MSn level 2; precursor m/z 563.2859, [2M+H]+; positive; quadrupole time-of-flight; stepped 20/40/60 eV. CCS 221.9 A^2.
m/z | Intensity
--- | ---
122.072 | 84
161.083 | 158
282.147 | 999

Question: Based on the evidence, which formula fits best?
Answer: C14H15N7
Question: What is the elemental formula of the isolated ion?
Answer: C28H31N14+
Question: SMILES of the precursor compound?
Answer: Cc1cc(C#N)nc(N2CCn3c(nnc3C3CC3)C2)n1
